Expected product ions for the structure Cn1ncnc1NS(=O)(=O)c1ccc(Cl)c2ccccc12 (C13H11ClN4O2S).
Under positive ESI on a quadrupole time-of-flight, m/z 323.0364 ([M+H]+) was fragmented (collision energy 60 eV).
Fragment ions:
m/z,Abund,ion
70.040,30,C2H4N3+
97.051,284,C3H5N4+
98.059,33,
125.038,75,C10H5+
126.047,999,C10H6+
149.015,186,
161.015,545,C10H6Cl+
174.013,24,
